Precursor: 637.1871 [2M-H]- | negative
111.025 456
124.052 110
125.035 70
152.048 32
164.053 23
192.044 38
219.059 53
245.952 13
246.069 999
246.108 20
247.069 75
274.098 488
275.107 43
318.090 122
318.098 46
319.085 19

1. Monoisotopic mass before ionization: 319.0968
2. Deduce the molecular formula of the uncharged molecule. C15H14FN3O4
3. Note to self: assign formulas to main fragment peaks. 246.069 C12H9FN3O2-, 124.052 C5H6N3O-, 111.025 C6H4FO-
4. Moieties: carboxylic acid; amide; benzene ring; pyrazole; aryl fluoride
5. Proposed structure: Cn1ncc(C(=O)O)c1C(=O)NC1CCOc2ccc(F)cc21
6. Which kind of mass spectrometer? Bruker timsTOF Pro 2
7. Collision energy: 60 eV
8. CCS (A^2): 238.2
